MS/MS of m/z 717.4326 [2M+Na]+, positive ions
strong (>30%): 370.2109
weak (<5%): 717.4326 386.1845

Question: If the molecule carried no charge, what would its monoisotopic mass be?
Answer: 347.2209
Question: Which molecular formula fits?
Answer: C19H29N3O3
Question: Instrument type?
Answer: Bruker timsTOF Pro 2
Question: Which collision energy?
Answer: 20 eV
Question: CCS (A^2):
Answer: 256.4
